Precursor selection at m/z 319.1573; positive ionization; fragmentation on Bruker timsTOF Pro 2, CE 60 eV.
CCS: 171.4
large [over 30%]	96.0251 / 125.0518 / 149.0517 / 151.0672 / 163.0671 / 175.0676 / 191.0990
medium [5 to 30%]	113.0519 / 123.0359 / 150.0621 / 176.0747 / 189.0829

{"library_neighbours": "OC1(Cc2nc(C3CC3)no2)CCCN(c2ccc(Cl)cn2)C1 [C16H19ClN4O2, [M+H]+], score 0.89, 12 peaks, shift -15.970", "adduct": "[M+H]+", "formula": "C16H19FN4O2", "smiles": "OC1(Cc2nc(C3CC3)no2)CCCN(c2ccc(F)cn2)C1"}
